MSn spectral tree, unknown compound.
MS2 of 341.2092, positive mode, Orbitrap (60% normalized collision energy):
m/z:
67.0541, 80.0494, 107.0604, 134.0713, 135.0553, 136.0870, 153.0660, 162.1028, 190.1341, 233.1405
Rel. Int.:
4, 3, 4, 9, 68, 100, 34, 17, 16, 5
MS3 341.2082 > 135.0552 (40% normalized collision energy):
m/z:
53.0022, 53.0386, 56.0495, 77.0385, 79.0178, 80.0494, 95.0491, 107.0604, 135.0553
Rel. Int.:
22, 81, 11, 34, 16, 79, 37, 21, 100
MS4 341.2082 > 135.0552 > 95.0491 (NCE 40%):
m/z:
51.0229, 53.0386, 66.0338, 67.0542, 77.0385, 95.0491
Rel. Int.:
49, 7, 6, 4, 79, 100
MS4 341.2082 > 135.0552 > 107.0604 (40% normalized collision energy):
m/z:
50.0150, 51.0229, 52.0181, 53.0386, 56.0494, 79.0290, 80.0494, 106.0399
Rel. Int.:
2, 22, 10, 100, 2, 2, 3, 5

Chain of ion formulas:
C18H25N6O+ -(C11H18N4)-> C7H7N2O+ -(CN2)-> C6H7O+
C18H25N6O+ -(C11H18N4)-> C7H7N2O+ -(CO)-> C6H7N2+
Ion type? [M+H]+
From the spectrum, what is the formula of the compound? C18H24N6O
Structure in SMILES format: CCc1cc(N2CCC(NC(=O)c3cc4n(n3)CCC4)CC2)ncn1
